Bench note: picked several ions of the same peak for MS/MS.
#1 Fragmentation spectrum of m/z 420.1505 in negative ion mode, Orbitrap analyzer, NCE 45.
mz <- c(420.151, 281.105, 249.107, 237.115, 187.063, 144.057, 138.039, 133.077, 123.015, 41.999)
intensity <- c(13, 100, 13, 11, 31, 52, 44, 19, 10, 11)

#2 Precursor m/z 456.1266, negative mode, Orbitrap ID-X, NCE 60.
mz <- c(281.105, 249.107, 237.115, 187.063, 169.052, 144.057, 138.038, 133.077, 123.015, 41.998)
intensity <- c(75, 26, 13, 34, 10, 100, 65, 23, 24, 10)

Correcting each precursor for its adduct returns 421.1578 from 420.1505 as [M-H]-, 421.1572 from 456.1266 as [M+Cl]-.
Molecular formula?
C22H23N5O2S
Which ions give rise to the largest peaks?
from the [M+Cl]- precursor, 281.105 C15H13N4O2-, 249.107 C13H17N2OS-, 187.063 C9H7N4O-, 144.057 C8H6N3-, 138.038 C7H8NS-
Proper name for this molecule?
N-[3-(METHYLSULFANYL)PHENYL]-1-[5-(PYRIDIN-4-YL)-1H-PYRAZOLE-3-CARBONYL]PIPERIDINE-4-CARBOXAMIDE
Structure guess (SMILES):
[nH]1nc(-c2ccncc2)cc1C(=O)N1CCC(C(=O)Nc2cccc(SC)c2)CC1
